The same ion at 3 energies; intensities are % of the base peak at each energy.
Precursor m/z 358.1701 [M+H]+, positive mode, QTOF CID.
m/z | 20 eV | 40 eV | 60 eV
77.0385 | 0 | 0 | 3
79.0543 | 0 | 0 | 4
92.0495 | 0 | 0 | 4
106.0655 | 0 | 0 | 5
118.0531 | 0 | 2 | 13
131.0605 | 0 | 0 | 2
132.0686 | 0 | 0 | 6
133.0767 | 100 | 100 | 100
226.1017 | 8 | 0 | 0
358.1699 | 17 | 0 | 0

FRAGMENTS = 133.0767 C8H9N2+, 118.0531 C7H6N2+
FORMULA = C18H23N5OS
SMILES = CC(=O)NC1(c2nc(C)cs2)CCN(Cc2cc(C#N)n(C)c2C)C1
